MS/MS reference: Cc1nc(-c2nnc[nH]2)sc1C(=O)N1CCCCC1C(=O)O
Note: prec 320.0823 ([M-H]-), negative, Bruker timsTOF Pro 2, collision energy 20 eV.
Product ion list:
- above 30% of base peak: 165.024, 276.093, 320.082
- 5-30%: 93.021
- below 5%: 127.008, 242.104
